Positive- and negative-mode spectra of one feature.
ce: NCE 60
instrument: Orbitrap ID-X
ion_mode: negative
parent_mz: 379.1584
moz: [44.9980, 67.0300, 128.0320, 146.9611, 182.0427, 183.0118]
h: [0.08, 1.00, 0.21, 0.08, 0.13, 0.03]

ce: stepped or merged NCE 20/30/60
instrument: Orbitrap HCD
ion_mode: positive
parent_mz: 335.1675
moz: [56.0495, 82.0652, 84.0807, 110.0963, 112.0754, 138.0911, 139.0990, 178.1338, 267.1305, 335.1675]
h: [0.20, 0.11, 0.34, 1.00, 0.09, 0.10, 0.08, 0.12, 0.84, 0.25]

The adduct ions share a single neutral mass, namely 334.1602 from 379.1584 as [M+HCOO]-, 334.1602 from 335.1675 as [M+H]+.
Q: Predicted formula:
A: C17H20F2N4O
Q: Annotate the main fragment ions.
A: from the [M+H]+ precursor, 267.1305 C14H17F2N2O+; 178.1338 C10H16N3+; 110.0963 C7H12N+; 84.0807 C5H10N+; 56.0495 C3H6N+
Q: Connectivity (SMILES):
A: CC(C(=O)Nc1ccc(F)c(F)c1)N1CCCC(n2cccn2)C1
